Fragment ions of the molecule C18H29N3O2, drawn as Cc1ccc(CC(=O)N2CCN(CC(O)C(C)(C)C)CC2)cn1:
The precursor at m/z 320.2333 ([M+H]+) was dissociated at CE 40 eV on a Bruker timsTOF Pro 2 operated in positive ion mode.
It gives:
HIGH [above 30% of base peak]	99.0925 [C5H11N2+] 106.0659 [C7H8N+] 134.0611 [C8H8NO+] 232.1455 [C13H18N3O+]
MID [5-30%]	113.1083 [C6H13N2+] 169.1707 [C10H21N2+] 177.1035 [C10H13N2O+] 187.1817 [C10H23N2O+] 203.1188 [C12H15N2O+] 246.1610 [C14H20N3O+] 263.1762 277.1916 [C16H25N2O2+]
LOW [below 5%]	163.0881 [C9H11N2O+]
Collision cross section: 179.2
